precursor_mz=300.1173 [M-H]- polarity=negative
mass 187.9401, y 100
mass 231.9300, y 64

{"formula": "C16H19N3OS", "instrument": "Orbitrap ID-X", "collision_energy": "merged NCE 15/20/60"}
